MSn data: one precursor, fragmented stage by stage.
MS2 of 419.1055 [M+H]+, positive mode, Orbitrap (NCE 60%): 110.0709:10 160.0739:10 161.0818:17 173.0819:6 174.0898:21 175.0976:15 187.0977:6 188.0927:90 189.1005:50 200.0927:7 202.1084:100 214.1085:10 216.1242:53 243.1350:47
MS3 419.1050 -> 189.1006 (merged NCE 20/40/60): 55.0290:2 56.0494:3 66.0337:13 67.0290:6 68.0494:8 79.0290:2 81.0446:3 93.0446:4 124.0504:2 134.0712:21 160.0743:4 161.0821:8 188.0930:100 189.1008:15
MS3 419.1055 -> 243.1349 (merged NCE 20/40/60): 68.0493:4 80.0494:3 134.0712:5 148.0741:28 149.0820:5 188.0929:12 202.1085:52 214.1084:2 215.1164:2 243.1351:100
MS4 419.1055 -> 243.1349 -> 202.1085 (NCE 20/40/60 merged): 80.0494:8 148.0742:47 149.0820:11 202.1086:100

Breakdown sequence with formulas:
C18H20ClN6O2S+ -(C9H9ClNO2S)-> C9H11N5+
C18H20ClN6O2S+ -(C6H5ClO2S)-> C12H15N6+ -(C2H3N)-> C10H12N5+
Q: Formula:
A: C18H19ClN6O2S
Q: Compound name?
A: 1-(3-CHLOROBENZENESULFONYL)-4-{3-CYCLOPROPYL-[1,2,4]TRIAZOLO[4,3-B]PYRIDAZIN-7-YL}PIPERAZINE
Q: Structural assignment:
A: O=S(=O)(c1cccc(Cl)c1)N1CCN(c2cnn3c(C4CC4)nnc3c2)CC1
